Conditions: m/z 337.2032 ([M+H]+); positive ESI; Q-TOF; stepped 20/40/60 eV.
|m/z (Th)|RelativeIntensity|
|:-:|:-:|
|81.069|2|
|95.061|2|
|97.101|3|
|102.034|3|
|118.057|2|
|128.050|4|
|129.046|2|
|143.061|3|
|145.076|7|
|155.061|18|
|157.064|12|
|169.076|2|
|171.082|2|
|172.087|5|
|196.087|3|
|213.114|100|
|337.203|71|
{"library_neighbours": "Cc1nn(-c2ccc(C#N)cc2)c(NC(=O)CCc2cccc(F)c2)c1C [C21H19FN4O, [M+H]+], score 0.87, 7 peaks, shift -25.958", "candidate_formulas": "C20H24N4O (+2.7 ppm), C17H30F2O2S (+7.3 ppm), C17H34ClO2P (-7.6 ppm); 25 CHNOPSFCl formulas within 10 ppm", "formula": "C20H24N4O", "precursor_ion": "C20H25N4O+", "fragments": "213.114 C12H13N4+; 196.087 C12H10N3+; 172.087 C10H10N3+", "smiles": "Cc1nn(-c2ccc(C#N)cc2)c(NC(=O)CC2CCC(C)C2)c1C", "name": "N-[1-(4-cyanophenyl)-3,4-dimethyl-1H-pyrazol-5-yl]-2-(3-methylcyclopentyl)acetamide"}
